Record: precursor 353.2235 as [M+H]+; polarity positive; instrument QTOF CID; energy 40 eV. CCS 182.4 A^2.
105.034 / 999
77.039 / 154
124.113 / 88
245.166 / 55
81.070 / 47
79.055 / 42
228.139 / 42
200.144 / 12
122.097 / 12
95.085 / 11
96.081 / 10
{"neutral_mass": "352.2151", "candidate_formulas": "C19H29FN2O3 (0.0 ppm), C17H31F3N2S (+0.6 ppm), C13H30FN6O2P (+2.9 ppm), C22H28N2O2 (+3.3 ppm), C18H34ClFO3 (-5.2 ppm); 30 CHNOPSFCl formulas within 10 ppm", "formula": "C22H28N2O2", "groups": "amide; benzene ring; piperidine; alkyne", "name": "N-[1-(1-benzoylpiperidin-4-yl)cyclopropyl]hept-6-ynamide", "smiles": "c1cccc(C(=O)N2CCC(C3(NC(=O)CCCCC#C)CC3)CC2)c1"}
